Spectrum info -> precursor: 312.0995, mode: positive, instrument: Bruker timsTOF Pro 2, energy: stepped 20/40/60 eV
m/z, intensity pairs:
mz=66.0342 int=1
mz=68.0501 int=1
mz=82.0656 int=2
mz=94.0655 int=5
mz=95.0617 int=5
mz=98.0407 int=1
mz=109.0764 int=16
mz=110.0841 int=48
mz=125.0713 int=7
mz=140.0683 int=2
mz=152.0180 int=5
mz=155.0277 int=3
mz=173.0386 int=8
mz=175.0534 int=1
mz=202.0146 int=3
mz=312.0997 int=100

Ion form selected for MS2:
[M+H]+
Assigned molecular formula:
C11H16F3N3O2S
Putative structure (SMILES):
FC(F)(F)C1CCCN1S(=O)(=O)c1c(C)nn(C)c1C
